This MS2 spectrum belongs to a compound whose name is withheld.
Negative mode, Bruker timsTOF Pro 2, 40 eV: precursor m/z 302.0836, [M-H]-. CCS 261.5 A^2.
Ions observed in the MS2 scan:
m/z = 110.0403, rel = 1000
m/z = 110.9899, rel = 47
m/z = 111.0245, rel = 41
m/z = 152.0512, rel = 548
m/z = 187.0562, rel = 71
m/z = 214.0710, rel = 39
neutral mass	303.0907
precursor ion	C16H13FNO4-
fragments	187.0562 C12H8FO-
formula	C16H14FNO4
rdbe	10
groups	carboxylic acid, amide, benzene ring, aryl fluoride
smiles	O=C(O)CC(=O)NCc1ccccc1Oc1cccc(F)c1
